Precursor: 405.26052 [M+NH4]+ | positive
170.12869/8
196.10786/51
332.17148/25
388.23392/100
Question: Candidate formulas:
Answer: C18H31F2N5S (-0.3 ppm), C12H33N7O5S (+0.8 ppm), C20H29N5O3 (-0.9 ppm), C14H34ClN5O5 (+4.8 ppm); 22 CHNOPSFCl formulas within 5 ppm
Question: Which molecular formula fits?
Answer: C20H29N5O3
Question: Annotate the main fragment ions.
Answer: 388.23392 C20H30N5O3+, 332.17148 C16H22N5O3+, 196.10786 C9H14N3O2+, 170.12869 C8H16N3O+
Question: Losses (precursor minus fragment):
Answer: H3N (ammonia from the adduct) to 388.23392
Question: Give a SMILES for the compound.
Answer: O=C(Nc1cccc(C(=O)NC(C)(C)C)c1)N1CCC(N2CCNC2=O)CC1
Question: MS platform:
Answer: Orbitrap ID-X
Question: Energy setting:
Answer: 15% (normalized)
